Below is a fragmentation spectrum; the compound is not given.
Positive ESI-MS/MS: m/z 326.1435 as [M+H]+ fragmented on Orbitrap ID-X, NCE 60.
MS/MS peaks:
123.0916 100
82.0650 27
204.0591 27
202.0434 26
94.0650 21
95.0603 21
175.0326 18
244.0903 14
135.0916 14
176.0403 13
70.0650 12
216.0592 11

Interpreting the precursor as [M+H]+ gives M = 326.1435 - 1.0073, i.e. 325.1362 Da.
Q: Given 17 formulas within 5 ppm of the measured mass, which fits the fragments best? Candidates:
C11H18F3N5O3 +0.2 ppm, 100%
C17H19N5S +0.3 ppm, 100%
C14H20FN5OS -3.2 ppm, 100%
Tied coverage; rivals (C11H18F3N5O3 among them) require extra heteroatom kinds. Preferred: C17H19N5S, +0.3 ppm, RDBE 11.
Which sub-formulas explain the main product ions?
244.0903 C13H14N3S+, loss of C4H6N2
204.0591 C10H10N3S+, loss of C7H10N2
202.0434 C10H8N3S+, loss of C7H12N2
175.0326 C9H7N2S+, loss of C8H13N3
123.0916 C7H11N2+, loss of C10H9N3S
95.0603 C5H7N2+, loss of C12H13N3S
94.0650 C6H8N+, loss of C11H12N4S
Identified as Cc1nccn1CC1CN(c2ncnc3sc4c(c23)CCC4)C1 (molecular formula C17H19N5S).
